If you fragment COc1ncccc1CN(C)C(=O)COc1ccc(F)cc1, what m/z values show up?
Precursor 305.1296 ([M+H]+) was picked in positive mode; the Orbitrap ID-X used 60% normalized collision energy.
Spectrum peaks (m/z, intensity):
M/Z	RelativeIntensity	ion
163.0864	0.17	C9H11N2O+
151.0863	0.09	C8H11N2O+
150.0547	0.09	C8H8NO2+
137.0706	0.16	C7H9N2O+
123.0675	0.19	C7H9NO+
122.0597	0.40	C7H8NO+
110.0596	1.00	C6H8NO+
108.0440	0.18	C6H6NO+
105.0569	0.20	C7H7N+
94.0647	0.21	C6H8N+
92.0491	0.18	C6H6N+
65.0382	0.07	C5H5+
